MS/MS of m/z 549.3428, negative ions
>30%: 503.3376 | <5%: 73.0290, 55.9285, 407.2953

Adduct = [M+HCOO]-
Neutral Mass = 504.3451
Formula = C30H48O6
Precursor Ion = C31H49O8-
Neutral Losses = CH2O2 (formic acid from the adduct) to 503.3376
Class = Lipids and lipid-like molecules > Prenol lipids > Triterpenoids
Smiles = CC1(C)CCC2(C(=O)O)CCC3(C)C(=CCC4C5(C)CC(O)C(O)C(C)(CO)C5C(O)CC43C)C2C1
Name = Terminolic acid
Reported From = Centella asiatica, Siphoneugena densiflora, Terminalia macroptera and 3 more
Instrument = Orbitrap ID-X
Collision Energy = 60% (normalized)
